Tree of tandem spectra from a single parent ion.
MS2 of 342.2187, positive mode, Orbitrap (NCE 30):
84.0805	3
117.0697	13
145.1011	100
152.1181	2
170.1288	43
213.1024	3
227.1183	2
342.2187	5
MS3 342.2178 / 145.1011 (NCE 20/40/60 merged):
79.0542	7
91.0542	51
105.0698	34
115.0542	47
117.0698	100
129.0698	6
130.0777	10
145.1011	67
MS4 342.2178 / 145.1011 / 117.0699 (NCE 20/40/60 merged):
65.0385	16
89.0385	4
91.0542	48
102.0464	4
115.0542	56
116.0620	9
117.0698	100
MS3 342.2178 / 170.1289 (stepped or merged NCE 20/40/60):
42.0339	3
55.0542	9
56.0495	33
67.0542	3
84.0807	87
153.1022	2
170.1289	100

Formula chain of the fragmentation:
C20H28N3O2+, minus C9H15N3O2 gives C11H13+, minus C2H4 gives C9H9+
C20H28N3O2+, minus C12H12O gives C8H16N3O+
1. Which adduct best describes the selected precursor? [M+H]+
2. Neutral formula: C20H27N3O2
3. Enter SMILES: Cc1ccccc1C1(C(=O)N2CCCC(N3CCNC3=O)C2)CCC1
